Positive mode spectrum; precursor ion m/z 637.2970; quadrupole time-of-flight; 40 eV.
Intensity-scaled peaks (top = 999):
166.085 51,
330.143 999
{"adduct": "[2M+Na]+", "neutral_mass": "307.1532", "fragments": "330.143 C15H21N3NaO4+; 166.085 C7H13NNaO2+", "formula": "C15H21N3O4", "rdbe": "7", "smiles": "O=C(O)CC1CCCN(C(=O)NCc2cc(C3CC3)no2)C1"}
